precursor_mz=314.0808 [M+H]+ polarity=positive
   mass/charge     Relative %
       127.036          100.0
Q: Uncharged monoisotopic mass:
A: 313.0726
Q: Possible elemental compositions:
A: C11H21FNO2PS2 (0.0 ppm), C15H11F4NO2 (+3.0 ppm), C10H14F3N3O3S (+8.7 ppm), C9H16ClF4NO4 (+10.0 ppm); 62 CHNOPSFCl formulas within 10 ppm
Q: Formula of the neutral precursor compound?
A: C15H11F4NO2
Q: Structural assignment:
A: O=C(NCc1ccc(F)cc1F)c1ccccc1OC(F)F
Q: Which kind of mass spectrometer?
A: Bruker timsTOF Pro 2
Q: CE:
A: 40 eV
Q: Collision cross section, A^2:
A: 163.8
